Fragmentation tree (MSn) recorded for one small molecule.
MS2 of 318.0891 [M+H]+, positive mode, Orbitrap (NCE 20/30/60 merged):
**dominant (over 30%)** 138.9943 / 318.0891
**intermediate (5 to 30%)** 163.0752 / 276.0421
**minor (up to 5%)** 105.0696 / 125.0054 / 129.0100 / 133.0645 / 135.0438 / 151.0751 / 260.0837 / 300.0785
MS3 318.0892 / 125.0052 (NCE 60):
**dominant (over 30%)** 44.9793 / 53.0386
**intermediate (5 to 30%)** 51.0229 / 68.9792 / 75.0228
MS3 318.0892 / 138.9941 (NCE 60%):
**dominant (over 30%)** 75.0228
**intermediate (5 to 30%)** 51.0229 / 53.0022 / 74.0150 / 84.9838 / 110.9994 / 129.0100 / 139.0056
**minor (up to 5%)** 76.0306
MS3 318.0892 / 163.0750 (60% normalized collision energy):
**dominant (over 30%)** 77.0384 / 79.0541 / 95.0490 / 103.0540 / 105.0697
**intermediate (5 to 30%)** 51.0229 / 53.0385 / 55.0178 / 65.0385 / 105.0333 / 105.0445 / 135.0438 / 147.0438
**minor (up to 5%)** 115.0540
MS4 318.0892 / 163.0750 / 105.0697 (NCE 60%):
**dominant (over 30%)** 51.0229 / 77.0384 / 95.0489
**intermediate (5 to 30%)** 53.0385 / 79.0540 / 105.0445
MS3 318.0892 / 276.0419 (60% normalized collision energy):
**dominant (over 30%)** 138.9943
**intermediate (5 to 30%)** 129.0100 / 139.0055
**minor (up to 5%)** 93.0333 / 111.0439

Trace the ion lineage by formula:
C17H17ClNO3+, minus C10H13NO2 gives C7H4ClO+
C17H17ClNO3+, minus C7H6ClNO gives C10H11O2+, minus C2H2O2 gives C8H9+
C17H17ClNO3+, minus C3H6 gives C14H11ClNO3+
FORMULA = C17H16ClNO3
SMILES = c1(C(=O)Nc2cc3c(cc2CCC)OCO3)ccccc1Cl
NAME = 2-chloro-N-(6-propyl-1,3-benzodioxol-5-yl)benzamide
